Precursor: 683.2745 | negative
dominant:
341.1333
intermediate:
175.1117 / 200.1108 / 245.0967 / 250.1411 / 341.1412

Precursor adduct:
[2M-H]-
Calculate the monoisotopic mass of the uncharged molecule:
342.1413
Composition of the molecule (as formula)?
C16H23FN2O3S
Total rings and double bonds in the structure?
6
Structure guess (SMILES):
O=C(CNS(=O)(=O)CC)NC(c1ccccc1F)C1CCCC1
Identity:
N-[cyclopentyl(2-fluorophenyl)methyl]-2-ethanesulfonamidoacetamide
Instrument:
Bruker timsTOF Pro 2
Energy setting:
60 eV
CCS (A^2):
247.4
